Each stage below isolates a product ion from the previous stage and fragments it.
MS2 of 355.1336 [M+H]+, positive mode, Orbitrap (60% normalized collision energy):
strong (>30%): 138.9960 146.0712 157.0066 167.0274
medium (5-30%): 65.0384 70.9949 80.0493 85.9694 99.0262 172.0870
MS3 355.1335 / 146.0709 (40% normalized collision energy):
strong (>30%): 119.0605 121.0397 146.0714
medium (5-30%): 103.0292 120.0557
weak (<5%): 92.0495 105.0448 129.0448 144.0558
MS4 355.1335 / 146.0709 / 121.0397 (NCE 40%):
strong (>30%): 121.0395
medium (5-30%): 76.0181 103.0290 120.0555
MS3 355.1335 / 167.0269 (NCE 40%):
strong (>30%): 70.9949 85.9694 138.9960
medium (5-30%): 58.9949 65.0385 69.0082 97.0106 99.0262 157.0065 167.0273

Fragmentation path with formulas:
C17H19N6OS+, minus C9H11N3OS gives C8H8N3+
C17H19N6OS+, minus C10H12N4 gives C7H7N2OS+
1. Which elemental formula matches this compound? C17H18N6OS
2. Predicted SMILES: N#Cc1ccc(N2CCN(C(=O)Nc3nc(C4CC4)cs3)CC2)nc1
